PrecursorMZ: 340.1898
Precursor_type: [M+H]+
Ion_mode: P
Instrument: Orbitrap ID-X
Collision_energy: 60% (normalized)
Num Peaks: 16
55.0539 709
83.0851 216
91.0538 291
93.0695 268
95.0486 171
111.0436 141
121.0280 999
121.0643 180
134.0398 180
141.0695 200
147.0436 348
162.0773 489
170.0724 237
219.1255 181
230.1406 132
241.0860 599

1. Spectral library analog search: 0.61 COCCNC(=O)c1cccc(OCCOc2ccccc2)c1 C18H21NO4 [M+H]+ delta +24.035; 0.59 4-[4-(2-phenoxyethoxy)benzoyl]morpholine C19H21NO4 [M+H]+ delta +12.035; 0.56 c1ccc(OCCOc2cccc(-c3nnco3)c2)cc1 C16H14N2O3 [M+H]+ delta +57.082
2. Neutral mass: 339.1834
3. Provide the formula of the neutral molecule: C21H25NO3
4. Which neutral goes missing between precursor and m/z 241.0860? C6H13N
5. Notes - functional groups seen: amide; benzene ring; piperidine
6. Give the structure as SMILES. CC1CCN(C(=O)c2cccc(OCCOc3ccccc3)c2)CC1
